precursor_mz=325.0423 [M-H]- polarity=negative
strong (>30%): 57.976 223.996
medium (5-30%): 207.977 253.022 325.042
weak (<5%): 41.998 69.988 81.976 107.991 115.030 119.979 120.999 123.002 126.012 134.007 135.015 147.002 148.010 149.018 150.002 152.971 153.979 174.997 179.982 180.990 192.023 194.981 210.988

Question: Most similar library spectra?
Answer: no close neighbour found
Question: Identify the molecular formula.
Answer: C12H14N4O3S2
Question: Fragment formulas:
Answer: 253.022 C9H9N4OS2-, 223.996 C8H6N3OS2-, 207.977 C8H4N2OS2-
Question: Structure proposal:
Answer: c1(=O)c2c3c(sc2[nH]c(=S)n1N)CN(C(=O)OCC)CC3
Question: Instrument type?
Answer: Orbitrap ID-X, MSn scans merged into one pseudo-MS2
Question: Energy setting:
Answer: NCE 20/40/45/60 merged
